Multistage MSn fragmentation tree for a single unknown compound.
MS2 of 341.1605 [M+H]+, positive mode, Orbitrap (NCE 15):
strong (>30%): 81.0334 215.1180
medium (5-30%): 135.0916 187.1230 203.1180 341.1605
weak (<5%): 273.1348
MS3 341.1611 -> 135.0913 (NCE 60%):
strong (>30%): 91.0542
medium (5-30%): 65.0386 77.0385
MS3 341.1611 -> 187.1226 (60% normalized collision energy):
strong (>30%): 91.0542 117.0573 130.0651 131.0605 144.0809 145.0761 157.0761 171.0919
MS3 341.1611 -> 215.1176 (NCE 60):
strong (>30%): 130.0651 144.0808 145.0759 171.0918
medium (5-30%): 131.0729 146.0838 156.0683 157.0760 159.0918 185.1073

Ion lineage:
C18H21N4O3+ -(C10H10N2O3)-> C8H11N2+
C18H21N4O3+ -(C5H6N2O2)-> C13H15N2O+
Formula	C18H20N4O3
Smiles	C1CC1c1cc(CN(Cc2ccco2)C(=O)c2cc(C)on2)nn1C
